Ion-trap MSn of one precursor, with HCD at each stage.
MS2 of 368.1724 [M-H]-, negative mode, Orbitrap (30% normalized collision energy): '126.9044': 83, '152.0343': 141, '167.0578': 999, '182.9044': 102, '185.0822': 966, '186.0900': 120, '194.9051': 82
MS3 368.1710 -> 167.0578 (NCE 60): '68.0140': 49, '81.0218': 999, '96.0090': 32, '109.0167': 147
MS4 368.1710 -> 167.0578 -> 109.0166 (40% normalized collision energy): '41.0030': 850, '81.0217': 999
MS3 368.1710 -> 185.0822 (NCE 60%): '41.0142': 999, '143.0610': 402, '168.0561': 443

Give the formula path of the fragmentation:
C19H22N5O3- -(C9H13NO3)-> C10H9N4-
- Anyone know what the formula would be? C19H23N5O3
- Which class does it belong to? Organoheterocyclic compounds > Diazanaphthalenes > Benzodiazines
- Which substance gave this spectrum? trimetrexate
- Putative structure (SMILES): COc1cc(NCc2ccc3nc(N)nc(N)c3c2C)cc(OC)c1OC
